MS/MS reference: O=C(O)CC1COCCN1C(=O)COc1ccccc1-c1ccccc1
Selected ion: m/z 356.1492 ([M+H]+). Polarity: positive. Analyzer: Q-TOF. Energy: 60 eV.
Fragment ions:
70.029 (6), 77.039 (5), 85.029 (4), 86.061 (12), 98.061 (5), 115.054 (24), 116.071 (4), 127.055 (22), 128.062 (16), 129.070 (17), 141.071 (5), 152.063 (11), 153.070 (50), 154.078 (32), 155.086 (88), 164.063 (7), 165.071 (100), 168.058 (10), 181.066 (9), 183.081 (5)
CCS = 180.7
